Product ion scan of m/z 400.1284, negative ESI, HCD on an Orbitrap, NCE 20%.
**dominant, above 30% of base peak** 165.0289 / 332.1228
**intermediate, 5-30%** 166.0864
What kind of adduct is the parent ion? [M+Cl]-. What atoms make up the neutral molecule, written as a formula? C17H23N3O6. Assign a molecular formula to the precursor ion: C17H23ClN3O6-. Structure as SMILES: COC(=O)C(CC(C)C)NC(=O)CCNC(=O)c1ccc([N+](=O)[O-])cc1.
